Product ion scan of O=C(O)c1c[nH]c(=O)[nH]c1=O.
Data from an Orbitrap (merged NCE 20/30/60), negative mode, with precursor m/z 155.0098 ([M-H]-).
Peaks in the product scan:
abundant	41.9981 [CNO-],68.0138,155.0098 [C5H3N2O4-]
less abundant	111.0198 [C4H3N2O2-]
low abundance	41.0029,112.0038
